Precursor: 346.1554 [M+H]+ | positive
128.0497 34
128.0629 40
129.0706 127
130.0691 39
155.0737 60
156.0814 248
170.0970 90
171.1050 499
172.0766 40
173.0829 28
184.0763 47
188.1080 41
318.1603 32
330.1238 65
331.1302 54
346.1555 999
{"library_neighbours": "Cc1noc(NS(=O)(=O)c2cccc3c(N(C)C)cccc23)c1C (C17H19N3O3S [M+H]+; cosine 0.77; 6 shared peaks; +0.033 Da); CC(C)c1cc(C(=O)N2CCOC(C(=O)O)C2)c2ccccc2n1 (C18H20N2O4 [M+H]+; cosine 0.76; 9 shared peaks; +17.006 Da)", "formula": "C21H19N3O2", "fragments": "331.1302 C20H17N3O2+; 330.1238 C20H16N3O2+; 184.0763 C12H10NO+; 171.1050 C12H13N+; 170.0970 C12H12N+; 156.0814 C11H10N+; 155.0737 C11H9N+; 128.0497 C9H6N+", "neutral_losses": "CH3 (a methyl radical) to 331.1302", "smiles": "Cc1nc2cc(NC(=O)c3cc(C(C)C)nc4ccccc34)ccc2o1", "instrument": "Bruker timsTOF Pro 2", "collision_energy": "20/40/60 eV combined", "ccs": "182.8"}
